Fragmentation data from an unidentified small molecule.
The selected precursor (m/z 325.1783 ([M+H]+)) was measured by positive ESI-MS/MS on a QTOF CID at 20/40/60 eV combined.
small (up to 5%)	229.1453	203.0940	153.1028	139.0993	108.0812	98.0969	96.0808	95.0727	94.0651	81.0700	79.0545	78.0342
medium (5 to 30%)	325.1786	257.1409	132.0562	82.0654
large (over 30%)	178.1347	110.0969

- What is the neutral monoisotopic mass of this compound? 324.1699
- Precursor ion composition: C17H21N6O+
- Assigned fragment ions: 257.1409 C14H17N4O+, 178.1347 C10H16N3+, 132.0562 C7H6N3+, 110.0969 C7H12N+, 82.0654 C5H8N+
- What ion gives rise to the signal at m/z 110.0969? C7H12N+
- Product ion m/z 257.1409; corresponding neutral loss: C3H4N2
- Provide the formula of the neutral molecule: C17H20N6O
- How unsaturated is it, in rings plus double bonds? 11
- Annotated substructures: tertiary amine; pyridine; piperidine; pyrazole
- Resolved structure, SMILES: c1cncc(-c2noc(CN3CCCCC3Cn3cccn3)n2)c1
